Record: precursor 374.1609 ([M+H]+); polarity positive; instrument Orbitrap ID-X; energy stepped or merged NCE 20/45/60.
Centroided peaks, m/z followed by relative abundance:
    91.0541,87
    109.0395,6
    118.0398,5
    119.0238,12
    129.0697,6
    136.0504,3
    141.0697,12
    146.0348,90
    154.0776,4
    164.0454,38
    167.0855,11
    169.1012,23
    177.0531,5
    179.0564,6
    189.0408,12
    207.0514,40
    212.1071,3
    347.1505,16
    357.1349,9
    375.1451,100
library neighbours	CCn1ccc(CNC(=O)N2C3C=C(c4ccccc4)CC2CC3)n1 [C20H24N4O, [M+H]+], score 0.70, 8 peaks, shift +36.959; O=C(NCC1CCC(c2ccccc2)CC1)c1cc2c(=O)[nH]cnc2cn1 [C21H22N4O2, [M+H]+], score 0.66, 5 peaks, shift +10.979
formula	C21H19N5O2
fragments	189.0408 C8H5N4O2+, 169.1012 C13H13+, 146.0348 C7H4N3O+, 141.0697 C11H9+, 91.0541 C7H7+
smiles	C1CC2CC(c3ccccc3)=CC1N2C(=O)c1ccnc2c(C(N)=O)cnn12
